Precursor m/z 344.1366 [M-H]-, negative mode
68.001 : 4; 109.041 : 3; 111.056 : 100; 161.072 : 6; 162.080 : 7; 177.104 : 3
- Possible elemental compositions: C16H19N5O4 (+0.5 ppm), C11H20ClN9O2 (+3.0 ppm), C15H23NO8 (+4.4 ppm), C10H21F2N5O6 (-6.1 ppm); 55 CHNOPSFCl formulas within 10 ppm
- Anyone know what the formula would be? C16H19N5O4
- What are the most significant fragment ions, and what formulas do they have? 161.072 C9H9N2O-, 111.056 C5H7N2O-, 68.001 C2N2O-
- Substructures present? carboxylic acid, amide
- Structure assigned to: 5-({1-[5-(propan-2-yl)-1,2,4-oxadiazol-3-yl]cyclopentyl}carbamoyl)pyrazine-2-carboxylic acid
- What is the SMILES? CC(C)c1nc(C2(NC(=O)c3cnc(C(=O)O)cn3)CCCC2)no1
- Which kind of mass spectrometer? Bruker timsTOF Pro 2
- Collision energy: 60 eV
- Collision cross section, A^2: 207.1
